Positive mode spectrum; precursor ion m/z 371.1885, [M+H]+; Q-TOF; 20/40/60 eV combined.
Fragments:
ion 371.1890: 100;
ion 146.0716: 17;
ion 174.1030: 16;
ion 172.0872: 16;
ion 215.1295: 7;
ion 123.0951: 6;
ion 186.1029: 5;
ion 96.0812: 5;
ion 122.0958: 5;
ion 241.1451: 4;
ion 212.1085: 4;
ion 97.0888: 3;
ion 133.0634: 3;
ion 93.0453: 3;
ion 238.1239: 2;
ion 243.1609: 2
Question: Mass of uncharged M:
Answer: 370.1805
Question: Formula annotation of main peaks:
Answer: 241.1451 C14H17N4+; 215.1295 C12H15N4+; 186.1029 C11H12N3+; 174.1030 C10H12N3+; 172.0872 C10H10N3+; 146.0716 C8H8N3+; 122.0958 C8H12N+; 96.0812 C6H10N+
Question: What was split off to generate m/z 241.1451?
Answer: C6H7FO2
Question: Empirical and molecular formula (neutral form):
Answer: C20H23FN4O2
Question: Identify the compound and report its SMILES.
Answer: OC(COc1ccc(F)cc1)CN1CCCC(c2nnc3ccccn23)C1
